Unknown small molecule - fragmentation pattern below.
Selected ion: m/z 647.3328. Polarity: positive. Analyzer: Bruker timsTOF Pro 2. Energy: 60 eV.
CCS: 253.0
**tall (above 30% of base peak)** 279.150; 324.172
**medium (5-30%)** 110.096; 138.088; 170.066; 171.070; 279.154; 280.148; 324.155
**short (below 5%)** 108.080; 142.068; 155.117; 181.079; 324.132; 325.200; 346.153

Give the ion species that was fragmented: [2M+H]+. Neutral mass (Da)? 323.1634. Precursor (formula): C38H43N6O4+. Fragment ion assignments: 324.172 C19H22N3O2+, 279.150 C18H19N2O+, 110.096 C7H12N+. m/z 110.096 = C7H12N+. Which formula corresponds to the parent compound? C19H21N3O2. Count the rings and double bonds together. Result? 11. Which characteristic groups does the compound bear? amide, benzene ring, pyridine, pyrrolidine. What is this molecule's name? rac-(3aR,6aR)-2-[2-(quinolin-5-yl)acetyl]-octahydrocyclopenta[c]pyrrole-3a-carboxamide. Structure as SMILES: NC(=O)C12CCCC1CN(C(=O)Cc1cccc3ncccc13)C2.
